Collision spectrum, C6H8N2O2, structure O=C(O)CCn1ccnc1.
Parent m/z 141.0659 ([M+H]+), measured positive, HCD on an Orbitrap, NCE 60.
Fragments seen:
high: m/z 69.0444
mid: m/z 42.0337; 43.0177; 45.0334; 73.0281; 81.0444
low: m/z 54.0336; 55.0176
